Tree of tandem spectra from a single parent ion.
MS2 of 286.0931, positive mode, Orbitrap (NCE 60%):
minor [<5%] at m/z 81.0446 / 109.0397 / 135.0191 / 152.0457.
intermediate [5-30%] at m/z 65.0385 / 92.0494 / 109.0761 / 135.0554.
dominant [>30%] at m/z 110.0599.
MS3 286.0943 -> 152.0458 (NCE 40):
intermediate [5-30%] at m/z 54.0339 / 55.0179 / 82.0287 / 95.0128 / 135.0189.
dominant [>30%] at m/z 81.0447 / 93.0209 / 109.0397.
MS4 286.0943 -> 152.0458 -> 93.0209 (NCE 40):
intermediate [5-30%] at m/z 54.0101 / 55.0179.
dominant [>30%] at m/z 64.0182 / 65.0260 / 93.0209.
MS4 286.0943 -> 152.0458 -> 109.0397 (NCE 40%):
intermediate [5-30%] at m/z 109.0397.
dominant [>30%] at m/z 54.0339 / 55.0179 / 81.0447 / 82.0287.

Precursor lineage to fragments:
C13H12N5O3+ -(C7H6N2O)-> C6H6N3O2+ -(CHNO)-> C5H5N2O+
Ion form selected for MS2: [M+H]+. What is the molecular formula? C13H11N5O3. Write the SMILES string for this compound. O=C(NCc1ccccn1)Nc1nnc(-c2ccco2)o1.
